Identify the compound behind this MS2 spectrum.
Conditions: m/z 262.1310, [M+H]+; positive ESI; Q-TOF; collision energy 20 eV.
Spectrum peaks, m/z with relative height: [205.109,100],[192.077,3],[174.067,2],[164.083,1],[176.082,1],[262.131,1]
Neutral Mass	261.1226
Precursor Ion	C12H16N5O2+
Fragments	205.109 C10H13N4O+
Formula	C12H15N5O2
Groups	amide; imide; urea; pyridine; pyrazole
Smiles	CNC(=O)N(C)C(=O)c1cnc2c(c1)c(C)nn2C
